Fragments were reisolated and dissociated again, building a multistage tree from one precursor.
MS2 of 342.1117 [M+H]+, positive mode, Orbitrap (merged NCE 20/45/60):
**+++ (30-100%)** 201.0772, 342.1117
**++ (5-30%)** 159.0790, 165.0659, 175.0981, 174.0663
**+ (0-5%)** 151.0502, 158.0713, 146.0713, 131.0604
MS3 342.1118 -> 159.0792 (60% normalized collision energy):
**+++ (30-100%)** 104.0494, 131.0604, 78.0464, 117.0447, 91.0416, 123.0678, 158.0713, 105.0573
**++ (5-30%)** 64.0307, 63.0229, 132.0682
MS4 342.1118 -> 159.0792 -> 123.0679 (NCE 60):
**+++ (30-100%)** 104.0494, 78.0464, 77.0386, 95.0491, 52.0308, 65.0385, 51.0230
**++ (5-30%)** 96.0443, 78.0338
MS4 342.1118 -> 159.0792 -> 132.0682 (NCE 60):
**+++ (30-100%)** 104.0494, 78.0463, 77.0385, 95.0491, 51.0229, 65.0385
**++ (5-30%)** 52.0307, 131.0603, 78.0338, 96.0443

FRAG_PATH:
C17H17ClN5O+ -(C8H8ClN2O)-> C9H9N3+ -(CHN)-> C8H8N2+
{"formula": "C17H16ClN5O", "smiles": "c1c(CNC(=O)NCc2cccc(Cl)c2)ccnc1-n1ccnc1"}
